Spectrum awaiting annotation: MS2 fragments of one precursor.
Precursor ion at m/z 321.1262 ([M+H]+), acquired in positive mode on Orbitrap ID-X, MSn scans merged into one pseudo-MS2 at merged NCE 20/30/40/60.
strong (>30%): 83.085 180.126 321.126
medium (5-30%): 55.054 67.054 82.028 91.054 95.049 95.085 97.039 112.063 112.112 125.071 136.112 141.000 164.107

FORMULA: C16H20N2O3S
SMILES: Cc1c(C2CCCCC2)noc1NS(=O)(=O)c1ccccc1
